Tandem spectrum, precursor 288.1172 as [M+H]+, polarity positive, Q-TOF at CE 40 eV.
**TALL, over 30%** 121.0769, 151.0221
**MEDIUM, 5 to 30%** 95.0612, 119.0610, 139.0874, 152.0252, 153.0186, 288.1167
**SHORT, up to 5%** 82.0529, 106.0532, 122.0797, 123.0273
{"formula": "C15H17N3OS", "name": "N-{5H,6H,7H,8H-imidazo[1,2-a]pyridin-6-yl}-4H,5H,6H-cyclopenta[b]thiophene-2-carboxamide", "smiles": "O=C(NC1CCc2nccn2C1)c1cc2c(s1)CCC2"}
